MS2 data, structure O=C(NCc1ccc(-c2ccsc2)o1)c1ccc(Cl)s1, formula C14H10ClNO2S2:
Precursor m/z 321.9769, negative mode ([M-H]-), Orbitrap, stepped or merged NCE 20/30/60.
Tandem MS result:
>30%: 80.9800,116.9569 | 5-30%: 41.9981,321.9763
